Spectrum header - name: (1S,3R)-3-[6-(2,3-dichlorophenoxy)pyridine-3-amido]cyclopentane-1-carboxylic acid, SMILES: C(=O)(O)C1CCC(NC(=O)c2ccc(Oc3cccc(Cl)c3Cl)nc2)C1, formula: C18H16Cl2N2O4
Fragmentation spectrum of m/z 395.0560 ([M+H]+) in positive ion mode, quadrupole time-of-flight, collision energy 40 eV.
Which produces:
[121.0401,2.6] = C6H5N2O+
[138.0555,5.2] = C7H8NO2+
[203.0144,6.7]
[204.0228,2.1] = C11H7ClNO+
[231.0088,2.4]
[237.9828,12.2] = C11H6Cl2NO+
[239.9980,4.1] = C11H8Cl2NO+
[248.0326,2.1]
[265.9780,100.0] = C12H6Cl2NO2+
[267.9942,8.0]
[283.0038,33.1] = C12H9Cl2N2O2+
[359.0793,2.9] = C18H16ClN2O4+
[395.0572,46.1] = C18H17Cl2N2O4+
CCS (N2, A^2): 194.4
